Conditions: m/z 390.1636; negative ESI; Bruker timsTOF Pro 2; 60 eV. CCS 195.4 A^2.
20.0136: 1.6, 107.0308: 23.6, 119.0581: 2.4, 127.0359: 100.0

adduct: [M+HCOO]-
neutral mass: 345.1653
formula: C19H21F2N3O
smiles: C1CN(Cc2cccnc2)CCC1NC(=O)Cc1ccc(F)c(F)c1
name: 2-(3,4-difluorophenyl)-N-{1-[(pyridin-3-yl)methyl]piperidin-4-yl}acetamide
